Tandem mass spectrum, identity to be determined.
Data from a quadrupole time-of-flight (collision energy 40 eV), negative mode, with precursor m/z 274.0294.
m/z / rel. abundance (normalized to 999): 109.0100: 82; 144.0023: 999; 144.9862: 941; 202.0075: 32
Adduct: [M-H]-
Neutral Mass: 275.0361
Precursor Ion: C11H10ClFNO4-
Fragments: 202.0075 C8H6ClFNO2-, 144.9862 C6H3ClFO-, 109.0100 C6H2FO-
Formula: C11H11ClFNO4
Rdbe: 6
Groups: carboxylic acid, amide, benzene ring, aryl fluoride, aryl chloride
Smiles: OC(=O)CCNC(=O)COc1ccc(F)c(Cl)c1
Name: 3-[2-(3-chloro-4-fluorophenoxy)acetamido]propanoic acid
